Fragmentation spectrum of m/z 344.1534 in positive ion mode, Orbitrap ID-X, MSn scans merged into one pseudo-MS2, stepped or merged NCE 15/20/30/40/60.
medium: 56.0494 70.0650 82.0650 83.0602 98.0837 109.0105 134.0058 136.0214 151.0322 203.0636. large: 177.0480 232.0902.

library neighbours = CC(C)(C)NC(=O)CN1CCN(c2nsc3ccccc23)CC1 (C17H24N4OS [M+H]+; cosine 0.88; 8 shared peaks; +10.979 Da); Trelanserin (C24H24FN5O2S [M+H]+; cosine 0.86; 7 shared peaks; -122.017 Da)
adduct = [M+H]+
neutral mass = 343.1467
formula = C17H21N5OS
fragments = 232.0902 C12H14N3S+, 203.0636 C11H11N2S+, 177.0480 C9H9N2S+, 151.0322 C7H7N2S+, 134.0058 C7H4NS+, 98.0837 C5H10N2+, 82.0650 C5H8N+, 70.0650 C4H8N+
smiles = CC(C)c1noc(CN2CCN(c3nsc4ccccc34)CC2)n1
name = 3-(4-{[3-(propan-2-yl)-1,2,4-oxadiazol-5-yl]methyl}piperazin-1-yl)-1,2-benzothiazole
